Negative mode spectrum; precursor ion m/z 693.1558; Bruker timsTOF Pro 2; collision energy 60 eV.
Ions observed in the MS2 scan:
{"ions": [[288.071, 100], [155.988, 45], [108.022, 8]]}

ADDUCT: [2M-H]-
FORMULA: C17H17NO5S
RDBE: 10
SMILES: Cc1cccc2c1CCN2S(=O)(=O)c1ccc(OCC(=O)O)cc1
